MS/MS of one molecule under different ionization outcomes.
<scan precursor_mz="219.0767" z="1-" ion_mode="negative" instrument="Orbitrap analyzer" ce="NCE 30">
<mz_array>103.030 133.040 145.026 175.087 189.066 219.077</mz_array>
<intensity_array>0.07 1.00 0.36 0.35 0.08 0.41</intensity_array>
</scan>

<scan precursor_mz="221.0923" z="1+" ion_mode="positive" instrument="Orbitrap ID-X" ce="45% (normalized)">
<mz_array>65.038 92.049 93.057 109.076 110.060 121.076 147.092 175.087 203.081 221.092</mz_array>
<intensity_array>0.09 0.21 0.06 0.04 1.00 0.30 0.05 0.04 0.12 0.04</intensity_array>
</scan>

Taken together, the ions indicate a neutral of 220.0840 from 219.0767 as [M-H]-, 220.0850 from 221.0923 as [M+H]+.
What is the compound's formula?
C11H12N2O3
Annotate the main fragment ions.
from the [M+H]+ precursor, 203.081 C11H11N2O2+; 121.076 C7H9N2+; 110.060 C6H8NO+; 93.057 C6H7N+; 92.049 C6H6N+
Suggested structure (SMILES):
O=C(O)C1CC(=O)N(Cc2ccccn2)C1
